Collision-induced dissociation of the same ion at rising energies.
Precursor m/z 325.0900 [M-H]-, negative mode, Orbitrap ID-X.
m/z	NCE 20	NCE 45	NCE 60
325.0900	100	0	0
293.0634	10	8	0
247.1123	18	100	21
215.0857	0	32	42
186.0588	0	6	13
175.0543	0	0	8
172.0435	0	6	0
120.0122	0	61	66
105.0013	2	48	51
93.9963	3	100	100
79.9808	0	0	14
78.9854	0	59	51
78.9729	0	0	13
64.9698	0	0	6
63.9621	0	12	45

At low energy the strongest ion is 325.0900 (C11H21N2O5S2-), but at high energy 93.9963 (CH4NO2S-) outgrows it.
FRAGMENTS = 293.0634 C10H17N2O4S2-, 247.1123 C10H19N2O3S-, 215.0857 C9H15N2O2S-, 186.0588 C8H12NO2S-, 120.0122 C3H6NO2S-, 105.0013 C3H5O2S-, 93.9963 CH4NO2S-, 79.9808 H2NO2S-
FORMULA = C11H22N2O5S2
SMILES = COC1(CNS(=O)(=O)C2CC2)CCN(S(C)(=O)=O)CC1
